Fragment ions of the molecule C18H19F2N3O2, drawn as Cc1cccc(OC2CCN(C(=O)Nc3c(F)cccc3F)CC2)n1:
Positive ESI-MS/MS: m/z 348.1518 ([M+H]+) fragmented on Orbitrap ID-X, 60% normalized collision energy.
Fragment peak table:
110.0595=100 [C6H8NO+], 67.0538=42 [C5H7+], 84.0803=40 [C5H10N+], 56.0491=27 [C3H6N+], 55.0539=20 [C4H7+], 42.0336=4 [C2H4N+], 92.0490=3 [C6H6N+], 65.0382=3 [C5H5+], 128.0300=3 [C6H4F2N+].
